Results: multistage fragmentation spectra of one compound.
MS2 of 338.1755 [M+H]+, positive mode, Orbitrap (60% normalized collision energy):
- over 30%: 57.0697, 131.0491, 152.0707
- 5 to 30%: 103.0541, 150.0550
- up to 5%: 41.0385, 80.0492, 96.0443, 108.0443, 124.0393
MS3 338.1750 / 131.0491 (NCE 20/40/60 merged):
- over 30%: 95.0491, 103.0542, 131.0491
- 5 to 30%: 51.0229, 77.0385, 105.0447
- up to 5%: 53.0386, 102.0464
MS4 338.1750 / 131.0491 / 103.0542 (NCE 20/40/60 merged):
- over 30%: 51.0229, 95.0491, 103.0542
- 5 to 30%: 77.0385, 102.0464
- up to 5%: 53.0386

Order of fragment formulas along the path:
C21H24NO3+, minus C12H17NO2 gives C9H7O+, minus CO gives C8H7+
Q: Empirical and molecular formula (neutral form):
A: C21H23NO3
Q: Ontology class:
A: Cinnamic acids and derivatives / Cinnamic acid amides
Q: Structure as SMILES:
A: CC(C)(C)c1ccc(C=CC(=O)Nc2ccc3c(c2)OCCO3)cc1
